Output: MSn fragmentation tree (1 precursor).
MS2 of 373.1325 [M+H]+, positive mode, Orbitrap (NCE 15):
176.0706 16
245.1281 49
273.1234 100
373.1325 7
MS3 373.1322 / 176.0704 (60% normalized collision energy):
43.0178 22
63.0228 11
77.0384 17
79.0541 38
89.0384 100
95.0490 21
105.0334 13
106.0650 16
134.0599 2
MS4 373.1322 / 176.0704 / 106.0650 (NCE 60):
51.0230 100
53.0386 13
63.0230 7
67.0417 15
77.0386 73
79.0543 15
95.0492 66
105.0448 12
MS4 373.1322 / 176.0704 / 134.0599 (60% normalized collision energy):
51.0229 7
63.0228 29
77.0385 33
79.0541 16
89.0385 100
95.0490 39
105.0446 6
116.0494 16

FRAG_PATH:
C18H21N4O3S+, minus C8H11N3OS gives C10H10NO2+, minus C3H2O2 gives C7H8N+
C18H21N4O3S+, minus C8H11N3OS gives C10H10NO2+, minus C2H2O gives C8H8NO+
Q: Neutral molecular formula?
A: C18H20N4O3S
Q: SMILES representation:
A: CC(=O)NCc1ccc(C(=O)N2CCCC2C(=O)Nc2nccs2)cc1
